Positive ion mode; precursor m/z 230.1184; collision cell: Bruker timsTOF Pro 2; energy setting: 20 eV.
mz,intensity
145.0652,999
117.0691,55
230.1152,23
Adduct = [M+H-H2O]+
Neutral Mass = 247.1208
Formula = C14H17NO3
Fragments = 145.0652 C10H9O+, 117.0691 C9H9+
Smiles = CC(CNC(=O)c1cccc2c1CCC2)C(=O)O
Name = 3-[(2,3-dihydro-1H-inden-4-yl)formamido]-2-methylpropanoic acid
